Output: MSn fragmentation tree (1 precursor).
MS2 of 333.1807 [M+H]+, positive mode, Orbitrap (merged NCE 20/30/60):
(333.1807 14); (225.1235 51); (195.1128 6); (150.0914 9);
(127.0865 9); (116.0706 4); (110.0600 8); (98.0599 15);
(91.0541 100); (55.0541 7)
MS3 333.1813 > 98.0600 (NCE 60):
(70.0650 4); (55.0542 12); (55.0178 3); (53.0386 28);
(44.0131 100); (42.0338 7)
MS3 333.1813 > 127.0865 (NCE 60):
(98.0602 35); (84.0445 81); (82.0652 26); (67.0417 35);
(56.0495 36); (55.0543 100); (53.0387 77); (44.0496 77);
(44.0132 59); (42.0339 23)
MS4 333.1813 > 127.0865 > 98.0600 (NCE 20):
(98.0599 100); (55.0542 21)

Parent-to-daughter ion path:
C18H25N2O4+ -(C13H17NO3)-> C5H8NO+
C18H25N2O4+ -(C12H14O3)-> C6H11N2O+ -(CH3N)-> C5H8NO+
1. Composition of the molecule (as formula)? C18H24N2O4
2. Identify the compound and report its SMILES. c1ccc(COC2(C(=O)N3CC(CC(N)=O)C3)CCOCC2)cc1
